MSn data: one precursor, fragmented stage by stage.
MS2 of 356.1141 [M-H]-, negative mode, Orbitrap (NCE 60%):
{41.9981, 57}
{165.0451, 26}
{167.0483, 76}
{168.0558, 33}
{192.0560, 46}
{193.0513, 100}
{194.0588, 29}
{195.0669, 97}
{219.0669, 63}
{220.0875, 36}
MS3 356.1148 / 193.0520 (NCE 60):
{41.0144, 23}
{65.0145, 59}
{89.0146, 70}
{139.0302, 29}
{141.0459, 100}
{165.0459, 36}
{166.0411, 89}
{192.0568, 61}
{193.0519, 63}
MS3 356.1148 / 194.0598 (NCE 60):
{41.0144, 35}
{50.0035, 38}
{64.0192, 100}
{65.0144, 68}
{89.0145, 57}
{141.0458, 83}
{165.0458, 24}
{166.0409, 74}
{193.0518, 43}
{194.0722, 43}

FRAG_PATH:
C20H14N5O2-, minus C9H9NO2 gives C11H5N4-
C20H14N5O2-, minus C9H8NO2 gives C11H6N4-
- What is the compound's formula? C20H15N5O2
- Top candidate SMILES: C#CCNC(=O)c1cc(-c2cccnc2)nc2c1cnn2Cc1ccco1
